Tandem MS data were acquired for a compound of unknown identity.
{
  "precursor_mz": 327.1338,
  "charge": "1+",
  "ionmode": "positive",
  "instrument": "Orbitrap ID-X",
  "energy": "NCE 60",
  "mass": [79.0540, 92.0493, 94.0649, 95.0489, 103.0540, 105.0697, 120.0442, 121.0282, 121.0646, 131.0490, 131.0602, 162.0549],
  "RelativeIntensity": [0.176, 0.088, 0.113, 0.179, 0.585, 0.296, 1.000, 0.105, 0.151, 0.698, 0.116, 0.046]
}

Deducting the [M+H]+ adduct from the precursor gives 327.1338 - 1.0073 = 326.1265 Da.
We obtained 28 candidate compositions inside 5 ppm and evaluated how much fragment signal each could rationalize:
C18H18N2O4 -0.4 ppm, 100%
C13H19ClN6O2 +2.2 ppm, 100%
C11H18N8O2S -2.5 ppm, 100%
Tie-break: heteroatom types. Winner C18H18N2O4 (-0.4 ppm, RDBE 11); runner-up C13H19ClN6O2 needs more element kinds.
Subformula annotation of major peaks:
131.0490 C9H7O+, loss of C9H12N2O3
120.0442 C7H6NO+, loss of C11H13NO3
105.0697 C8H9+, loss of C10H10N2O4
103.0540 C8H7+, loss of C10H12N2O4
95.0489 C6H7O+, loss of C12H12N2O3
Bond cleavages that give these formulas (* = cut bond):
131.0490 *CCc1ccc(C(*)=O)cc1
105.0697 *CCc1ccc(*)cc1
103.0540 *CCc1ccc(*)cc1
The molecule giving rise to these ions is CC(=O)Nc1ccc(C(=O)NCCc2ccc(C(=O)O)cc2)cc1 (C18H18N2O4).
